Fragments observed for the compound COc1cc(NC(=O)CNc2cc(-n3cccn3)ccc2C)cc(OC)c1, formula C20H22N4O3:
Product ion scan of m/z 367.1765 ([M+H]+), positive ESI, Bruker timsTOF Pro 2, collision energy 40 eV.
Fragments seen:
154.0868 : 9% C8H12NO2+
157.0766 : 3% C10H9N2+
158.0840 : 5% C10H10N2+
159.0917 : 7% C10H11N2+
169.0762 : 4% C11H9N2+
170.0806 : 3%
171.0795 : 7%
186.1031 : 100% C11H12N3+
Collision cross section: 182.2
